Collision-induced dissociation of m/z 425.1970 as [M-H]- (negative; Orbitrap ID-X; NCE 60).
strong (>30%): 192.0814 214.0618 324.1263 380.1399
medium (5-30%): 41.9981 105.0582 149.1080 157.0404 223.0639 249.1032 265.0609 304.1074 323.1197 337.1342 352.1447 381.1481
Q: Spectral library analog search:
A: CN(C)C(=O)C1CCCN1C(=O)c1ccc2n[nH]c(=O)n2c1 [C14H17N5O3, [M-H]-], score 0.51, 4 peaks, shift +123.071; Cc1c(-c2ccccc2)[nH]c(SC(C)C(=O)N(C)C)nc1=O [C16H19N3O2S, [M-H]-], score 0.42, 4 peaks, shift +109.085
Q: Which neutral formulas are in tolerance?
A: C17H32ClFN4O5 (-0.6 ppm), C26H26N4O2 (-3.0 ppm), C15H31FN6O5S (-4.2 ppm); 58 CHNOPSFCl formulas within 5 ppm
Q: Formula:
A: C26H26N4O2
Q: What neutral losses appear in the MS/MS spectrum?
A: C2H7N (dimethylamine or ethylamine) to 380.1399
Q: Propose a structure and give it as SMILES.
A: CNC(=O)c1ccc2c(C(=Nc3cccc(CN(C)C)c3)c3ccccc3)c(O)[nH]c2c1
Q: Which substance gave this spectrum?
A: MEK inhibitor
